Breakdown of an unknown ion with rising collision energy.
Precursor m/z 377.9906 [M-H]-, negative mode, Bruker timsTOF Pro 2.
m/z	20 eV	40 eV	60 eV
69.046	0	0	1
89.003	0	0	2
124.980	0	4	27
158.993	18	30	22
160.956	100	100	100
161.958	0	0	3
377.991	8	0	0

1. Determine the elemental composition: C13H15Cl2N3O2S2
2. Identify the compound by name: 1-(2,5-dichlorophenoxy)-3-{[5-(ethylamino)-1,3,4-thiadiazol-2-yl]sulfanyl}propan-2-ol
3. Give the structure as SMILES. CCNc1nnc(SCC(O)COc2cc(Cl)ccc2Cl)s1
